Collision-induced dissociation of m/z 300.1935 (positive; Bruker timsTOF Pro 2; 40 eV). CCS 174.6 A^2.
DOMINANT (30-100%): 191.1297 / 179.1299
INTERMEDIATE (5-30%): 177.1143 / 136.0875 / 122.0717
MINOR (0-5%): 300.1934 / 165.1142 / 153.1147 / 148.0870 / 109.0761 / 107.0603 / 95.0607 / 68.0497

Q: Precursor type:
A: [M+H]+
Q: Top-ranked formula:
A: C15H21N7
Q: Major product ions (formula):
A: 191.1297 C10H15N4+, 179.1299 C9H15N4+, 136.0875 C7H10N3+
Q: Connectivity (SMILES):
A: Cc1cc(N(C)C)nc(N2CCn3c(nnc3C3CC3)C2)n1
Q: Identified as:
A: 2-{3-cyclopropyl-5H,6H,7H,8H-[1,2,4]triazolo[4,3-a]pyrazin-7-yl}-N,N,6-trimethylpyrimidin-4-amine
